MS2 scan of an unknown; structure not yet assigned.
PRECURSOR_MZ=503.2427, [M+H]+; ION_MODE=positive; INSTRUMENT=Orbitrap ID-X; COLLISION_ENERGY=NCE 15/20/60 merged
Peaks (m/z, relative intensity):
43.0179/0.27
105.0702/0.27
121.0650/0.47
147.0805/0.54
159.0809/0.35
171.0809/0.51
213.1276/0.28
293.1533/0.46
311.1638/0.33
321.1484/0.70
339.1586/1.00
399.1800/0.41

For [M+H]+ the neutral molecule weighs 503.2427 - 1.0073 = 502.2354.
Searched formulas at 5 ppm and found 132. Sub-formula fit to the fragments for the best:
C29H36F2O3S +0.2 ppm, 100%
C22H36FN4O6P -0.5 ppm, 100%
C28H35FO7 -2.5 ppm, 100%
Tie-break: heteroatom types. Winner C28H35FO7 (-2.5 ppm, RDBE 11); runner-up C29H36F2O3S needs more element kinds.
MS2 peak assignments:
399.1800 C23H27O6+, loss of C5H9FO
339.1586 C21H23O4+, loss of C7H13FO3
321.1484 C21H21O3+, loss of C7H15FO4
311.1638 C20H23O3+, loss of C8H13FO4
213.1276 C15H17O+, loss of C13H19FO6
147.0805 C10H11O+, loss of C18H25FO6
121.0650 C8H9O+, loss of C20H27FO6
105.0702 C8H9+, loss of C20H27FO7
43.0179 C2H3O+, loss of C26H33FO6
The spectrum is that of amcinonide, C28H35FO7, SMILES CC(=O)OCC(=O)C12OC3(CCCC3)OC1CC1C3CCC4=CC(=O)C=CC4(C)C3(F)C(O)CC12C.
